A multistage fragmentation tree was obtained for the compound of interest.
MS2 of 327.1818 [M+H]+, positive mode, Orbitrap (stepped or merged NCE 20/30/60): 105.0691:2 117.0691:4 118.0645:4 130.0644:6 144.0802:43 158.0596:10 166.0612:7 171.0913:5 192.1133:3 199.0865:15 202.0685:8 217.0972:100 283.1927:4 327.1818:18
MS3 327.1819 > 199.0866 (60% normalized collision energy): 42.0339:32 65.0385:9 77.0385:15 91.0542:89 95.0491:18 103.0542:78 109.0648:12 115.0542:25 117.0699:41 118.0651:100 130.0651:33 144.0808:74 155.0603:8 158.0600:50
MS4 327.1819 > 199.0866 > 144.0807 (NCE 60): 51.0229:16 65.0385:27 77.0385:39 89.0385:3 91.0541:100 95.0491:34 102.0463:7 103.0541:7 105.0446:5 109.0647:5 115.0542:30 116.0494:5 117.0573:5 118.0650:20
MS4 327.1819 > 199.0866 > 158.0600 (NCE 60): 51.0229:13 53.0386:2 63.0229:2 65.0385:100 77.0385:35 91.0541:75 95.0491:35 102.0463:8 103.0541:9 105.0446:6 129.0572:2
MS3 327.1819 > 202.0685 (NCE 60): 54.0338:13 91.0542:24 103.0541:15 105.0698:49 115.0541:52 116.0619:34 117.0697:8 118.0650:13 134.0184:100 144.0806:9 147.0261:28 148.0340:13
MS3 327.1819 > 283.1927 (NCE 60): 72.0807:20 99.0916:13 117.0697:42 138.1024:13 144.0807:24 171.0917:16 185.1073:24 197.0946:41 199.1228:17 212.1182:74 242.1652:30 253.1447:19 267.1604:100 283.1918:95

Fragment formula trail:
C18H23N4O2+ -(C6H12N2O)-> C12H11N2O+ -(C2HNO)-> C10H10N+
C18H23N4O2+ -(C6H12N2O)-> C12H11N2O+ -(C2H3N)-> C10H8NO+
C18H23N4O2+ -(CO2)-> C17H23N4+
1. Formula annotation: C18H22N4O2
2. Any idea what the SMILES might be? Cc1cccc(-c2nc(C(=O)N3CC(=O)N(C)C(C)C3)c(C)[nH]2)c1
